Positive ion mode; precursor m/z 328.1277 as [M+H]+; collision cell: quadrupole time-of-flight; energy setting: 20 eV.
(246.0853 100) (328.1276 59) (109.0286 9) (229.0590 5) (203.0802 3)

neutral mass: 327.1195
formula: C15H16F3N3O2
smiles: Cc1ccc(C(=O)N2CCCC(c3cc(C(F)(F)F)[nH]n3)C2)o1
